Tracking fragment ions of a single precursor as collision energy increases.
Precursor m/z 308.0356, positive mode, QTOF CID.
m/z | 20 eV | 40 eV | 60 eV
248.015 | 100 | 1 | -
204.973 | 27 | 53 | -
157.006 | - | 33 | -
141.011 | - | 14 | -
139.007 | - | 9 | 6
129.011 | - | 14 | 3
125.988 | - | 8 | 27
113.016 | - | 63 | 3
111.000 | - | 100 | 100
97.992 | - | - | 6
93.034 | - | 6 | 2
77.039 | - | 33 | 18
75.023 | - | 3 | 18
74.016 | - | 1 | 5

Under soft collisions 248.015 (C9H11ClNO3S+) leads; under hard collisions 111.000 (C6H4Cl+) leads.
adduct: [M+H]+
formula: C11H14ClNO5S
smiles: O=S(=O)(c1cc(Cl)ccc1OC)N(C)CCC(=O)O
name: 3-(N-methyl-5-chloro-2-methoxybenzenesulfonamido)propanoic acid
